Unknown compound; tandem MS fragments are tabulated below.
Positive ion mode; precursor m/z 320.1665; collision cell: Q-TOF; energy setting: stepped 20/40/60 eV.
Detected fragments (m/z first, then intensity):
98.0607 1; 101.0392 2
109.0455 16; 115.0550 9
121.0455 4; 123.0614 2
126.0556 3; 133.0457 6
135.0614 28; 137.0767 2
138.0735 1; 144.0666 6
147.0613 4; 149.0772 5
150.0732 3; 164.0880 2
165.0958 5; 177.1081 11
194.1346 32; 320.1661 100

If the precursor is [M+H]+, then M = 320.1665 - 1.0073 = 319.1592 Da.
For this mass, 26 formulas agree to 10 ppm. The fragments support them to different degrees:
C18H22FNO3 +2.7 ppm, 97%
C16H19F2N5 -5.1 ppm, 90%
C12H23FN5O2P +5.9 ppm, 80%
C11H19F2N7O2 +7.5 ppm, 80%
Under C18H22FNO3, m/z 98.0607 reads as C5H8NO+; under C16H19F2N5 it has no valid formula.
On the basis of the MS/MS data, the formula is C18H22FNO3 (+2.7 ppm; 8 rings and double bonds).
Proposed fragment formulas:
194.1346 C12H17FN+, loss of C6H6O3
177.1081 C12H14F+, loss of C6H9NO3
165.0958 C10H12FN+, loss of C8H11O3
149.0772 C10H10F+, loss of C8H13NO3
147.0613 C10H8F+, loss of C8H15NO3
144.0666 C6H10NO3+, loss of C12H13F
135.0614 C9H8F+, loss of C9H15NO3
121.0455 C8H6F+, loss of C10H17NO3
109.0455 C7H6F+, loss of C11H17NO3; fluorobenzyl
Cleaved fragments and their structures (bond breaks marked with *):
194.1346 *NC1(C(C)(C)c2ccc(F)cc2)CC1
177.1081 *C1(C(C)(C)c2ccc(F)cc2)CC1
144.0666 *NC(=O)CC1COC(=O)C1
135.0614 *C(C)(C)c1ccc(F)cc1
Output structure CC(C)(c1ccc(F)cc1)C1(NC(=O)CC2COC(=O)C2)CC1, formula C18H22FNO3.
Alternative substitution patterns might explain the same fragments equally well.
